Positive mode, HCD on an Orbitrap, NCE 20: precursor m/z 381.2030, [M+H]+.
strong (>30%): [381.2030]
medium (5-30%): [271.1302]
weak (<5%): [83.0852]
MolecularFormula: C20H24N6O2
Major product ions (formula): 271.1302 C13H15N6O+
Which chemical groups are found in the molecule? amide, methoxy, aniline nitrogen, benzene ring, pyrazole, pyrimidine
Tentative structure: N(c1ccc(OC)c(NC(=O)C2CCCCC2)c1)c1ncnc2c1cnn2C
